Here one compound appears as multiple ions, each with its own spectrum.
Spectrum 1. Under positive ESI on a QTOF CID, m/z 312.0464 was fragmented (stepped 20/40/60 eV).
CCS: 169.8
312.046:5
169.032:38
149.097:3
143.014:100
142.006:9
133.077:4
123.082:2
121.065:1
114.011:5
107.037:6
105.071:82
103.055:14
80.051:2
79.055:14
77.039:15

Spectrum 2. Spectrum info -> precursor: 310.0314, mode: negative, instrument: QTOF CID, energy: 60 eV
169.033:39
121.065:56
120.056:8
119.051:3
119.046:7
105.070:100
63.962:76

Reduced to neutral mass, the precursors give 311.0391 from 312.0464 as [M+H]+; 311.0387 from 310.0314 as [M-H]-.
1. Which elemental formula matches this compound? C14H14ClNO3S
2. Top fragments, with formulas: from the [M+H]+ precursor, 169.032 C8H9O2S+, 142.006 C6H5ClNO+, 105.071 C8H9+, 103.055 C8H7+, 77.039 C6H5+
3. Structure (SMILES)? Cc1ccc(S(=O)(=O)Nc2c(O)cccc2Cl)cc1C
